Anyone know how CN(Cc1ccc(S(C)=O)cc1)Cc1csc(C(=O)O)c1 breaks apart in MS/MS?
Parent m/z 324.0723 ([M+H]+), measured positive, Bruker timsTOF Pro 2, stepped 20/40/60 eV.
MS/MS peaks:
306.0634[1000]
276.0510[114]
262.0725[759]
219.0303[96]
172.0348[281]
171.0271[138]
144.0070[451]
142.9991[326]
141.0007[249]
139.0221[115]
137.0427[905]
128.0626[96]
125.0056[833]
122.0190[316]
97.0111[653]
91.0549[134]
